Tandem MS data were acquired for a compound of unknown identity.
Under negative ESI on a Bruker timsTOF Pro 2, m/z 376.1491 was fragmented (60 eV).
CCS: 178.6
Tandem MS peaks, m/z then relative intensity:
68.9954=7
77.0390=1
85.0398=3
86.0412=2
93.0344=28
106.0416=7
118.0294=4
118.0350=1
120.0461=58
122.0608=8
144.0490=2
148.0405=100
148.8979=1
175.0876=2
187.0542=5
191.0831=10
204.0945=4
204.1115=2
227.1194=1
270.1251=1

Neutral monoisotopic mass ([M+HCOO]-): 376.1491 - 44.9982 = 331.1509 Da
We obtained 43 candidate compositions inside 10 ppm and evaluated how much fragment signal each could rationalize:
C15H20F3N3O2 +0.4 ppm, 99%
C18H22FN3S -2.9 ppm, 97%
C15H23F2N3OS -6.3 ppm, 96%
C11H16F3N9 +8.5 ppm, 100%
C10H21N9O2S -9.0 ppm, 96%
Fragment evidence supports C15H20F3N3O2 and C11H16F3N9 equally; accepted formula C15H20F3N3O2 at +0.4 ppm with RDBE 6.
Taking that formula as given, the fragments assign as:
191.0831 C10H11N2O2-, loss of C6H10F3NO2
148.0405 C8H6NO2-, loss of C8H15F3N2O2
122.0608 C7H8NO-, loss of C9H13F3N2O3
93.0344 C6H5O-, loss of C10H16F3N3O3
68.9954 CF3-, loss of C15H21N3O4
Pieces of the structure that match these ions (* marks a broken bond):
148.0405 *C(=O)NCc1cccc(O)c1
122.0608 *NCc1cccc(O)c1
93.0344 *c1cccc(O)c1
68.9954 *C(F)(F)F
Correct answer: O=C(NCc1cccc(O)c1)N1CCCN(CC(F)(F)F)CC1 with formula C15H20F3N3O2
